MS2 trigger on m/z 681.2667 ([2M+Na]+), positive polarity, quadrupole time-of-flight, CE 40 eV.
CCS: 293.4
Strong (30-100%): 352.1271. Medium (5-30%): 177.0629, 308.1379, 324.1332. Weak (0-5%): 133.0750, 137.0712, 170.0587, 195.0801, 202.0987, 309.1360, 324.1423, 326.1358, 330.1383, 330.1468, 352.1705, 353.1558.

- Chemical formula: C17H19N3O4
- What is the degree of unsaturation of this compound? 10
- Structure, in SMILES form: Cc1nn(C)c(C)c1C(=O)N1CCOc2ccccc2C1C(=O)O
